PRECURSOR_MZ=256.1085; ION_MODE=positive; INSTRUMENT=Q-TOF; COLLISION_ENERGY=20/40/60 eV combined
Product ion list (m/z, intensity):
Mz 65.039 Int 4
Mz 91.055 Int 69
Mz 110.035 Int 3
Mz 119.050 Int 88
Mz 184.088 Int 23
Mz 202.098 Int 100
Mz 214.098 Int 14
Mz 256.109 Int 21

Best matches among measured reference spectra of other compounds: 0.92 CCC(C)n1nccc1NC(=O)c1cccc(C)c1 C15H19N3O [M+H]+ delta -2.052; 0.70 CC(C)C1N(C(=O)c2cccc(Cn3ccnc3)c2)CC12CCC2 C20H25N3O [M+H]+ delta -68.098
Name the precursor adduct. [M+H-NH3]+
Calculate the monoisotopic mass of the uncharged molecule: 272.1273
Give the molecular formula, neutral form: C14H16N4O2
Molecular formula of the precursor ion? C14H14N3O2+
Which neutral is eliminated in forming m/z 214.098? C2H2O
Contained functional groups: amide; benzene ring; pyrazole
Elucidated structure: Cc1ccc(C(=O)Nc2ccn(CCC(N)=O)n2)cc1
